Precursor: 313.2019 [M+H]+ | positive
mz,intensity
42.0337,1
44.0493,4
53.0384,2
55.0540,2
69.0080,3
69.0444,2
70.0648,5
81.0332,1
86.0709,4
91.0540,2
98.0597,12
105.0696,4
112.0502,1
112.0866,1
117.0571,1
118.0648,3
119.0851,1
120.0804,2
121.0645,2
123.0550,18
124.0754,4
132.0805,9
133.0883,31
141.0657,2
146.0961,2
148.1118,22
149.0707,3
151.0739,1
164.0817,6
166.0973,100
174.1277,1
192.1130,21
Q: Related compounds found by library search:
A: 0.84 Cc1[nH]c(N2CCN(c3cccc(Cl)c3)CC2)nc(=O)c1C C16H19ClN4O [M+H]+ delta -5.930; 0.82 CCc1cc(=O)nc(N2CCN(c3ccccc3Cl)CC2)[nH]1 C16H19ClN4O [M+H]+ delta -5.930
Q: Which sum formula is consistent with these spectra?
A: C18H24N4O
Q: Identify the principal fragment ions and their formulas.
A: 192.1130 C10H14N3O+, 166.0973 C8H12N3O+, 164.0817 C8H10N3O+, 148.1118 C10H14N+, 133.0883 C9H11N+, 132.0805 C9H10N+, 123.0550 C6H7N2O+, 70.0648 C4H8N+
Q: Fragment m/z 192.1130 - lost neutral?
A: C8H11N
Q: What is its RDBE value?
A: 9
Q: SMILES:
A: Cc1ccc(C)c(N2CCN(c3nc(=O)c(C)c(C)[nH]3)CC2)c1
Q: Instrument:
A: Orbitrap ID-X
Q: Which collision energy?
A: NCE 60%
